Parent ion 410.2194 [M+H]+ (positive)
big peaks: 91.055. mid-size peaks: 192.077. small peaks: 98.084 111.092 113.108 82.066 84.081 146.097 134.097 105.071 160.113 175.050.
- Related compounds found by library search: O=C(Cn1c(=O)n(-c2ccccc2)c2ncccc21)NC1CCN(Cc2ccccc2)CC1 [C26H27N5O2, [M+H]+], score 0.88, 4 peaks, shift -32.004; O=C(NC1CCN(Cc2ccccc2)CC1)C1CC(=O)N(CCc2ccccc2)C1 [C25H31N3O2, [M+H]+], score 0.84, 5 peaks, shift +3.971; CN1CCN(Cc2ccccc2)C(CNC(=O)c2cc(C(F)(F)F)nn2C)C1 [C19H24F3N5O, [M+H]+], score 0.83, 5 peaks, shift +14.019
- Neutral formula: C22H27N5O3
- Main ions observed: 192.077 C9H10N3O2+; 113.108 C6H13N2+; 111.092 C6H11N2+; 98.084 C5H10N2+; 91.055 C7H7+
- Which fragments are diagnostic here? 91.055 = benzyl/tropylium
- Best-matching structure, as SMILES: NC(=O)c1cc(NC(=O)CN2CCCN(Cc3ccccc3)CC2)cc(C(N)=O)c1
- Instrument: Bruker timsTOF Pro 2
- Collision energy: 60 eV
- CCS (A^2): 202.3
